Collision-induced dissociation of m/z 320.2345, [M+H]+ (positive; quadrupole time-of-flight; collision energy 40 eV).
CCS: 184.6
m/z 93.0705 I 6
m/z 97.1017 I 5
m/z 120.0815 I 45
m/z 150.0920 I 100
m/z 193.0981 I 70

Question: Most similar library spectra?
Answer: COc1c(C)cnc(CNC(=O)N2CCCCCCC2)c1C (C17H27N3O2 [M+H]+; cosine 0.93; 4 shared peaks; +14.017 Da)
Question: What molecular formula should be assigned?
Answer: C18H29N3O2
Question: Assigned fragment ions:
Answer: 193.0981 C10H13N2O2+; 150.0920 C9H12NO+; 120.0815 C8H10N+; 97.1017 C7H13+; 93.0705 C7H9+
Question: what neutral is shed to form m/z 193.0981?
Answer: C8H17N
Question: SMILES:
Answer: COc1c(C)cnc(CNC(=O)N(C)C2CCCCCC2)c1C
